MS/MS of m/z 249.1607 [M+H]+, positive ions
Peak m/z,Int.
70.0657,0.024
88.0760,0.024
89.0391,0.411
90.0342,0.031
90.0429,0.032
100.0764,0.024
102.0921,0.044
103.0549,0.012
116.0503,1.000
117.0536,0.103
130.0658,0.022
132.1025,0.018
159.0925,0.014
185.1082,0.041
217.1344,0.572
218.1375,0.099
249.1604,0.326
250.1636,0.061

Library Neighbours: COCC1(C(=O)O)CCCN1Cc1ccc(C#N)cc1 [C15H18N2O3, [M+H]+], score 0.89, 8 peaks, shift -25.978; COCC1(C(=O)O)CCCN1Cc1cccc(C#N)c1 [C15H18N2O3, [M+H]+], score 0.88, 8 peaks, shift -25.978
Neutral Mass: 248.1525
Candidate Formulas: C11H21FN2O3 (-0.8 ppm), C7H20N8S (+1.0 ppm), C14H20N2O2 (+3.8 ppm), C9H21ClN6 (+7.3 ppm); 7 CHNOPSFCl formulas within 10 ppm
Formula: C14H20N2O2
Neutral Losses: CH4O (methanol) to 217.1344
Smiles: COCCN(CCOC)Cc1cccc(C#N)c1
Instrument: Bruker timsTOF Pro 2
Collision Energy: 20/40/60 eV combined
Ccs: 157.4
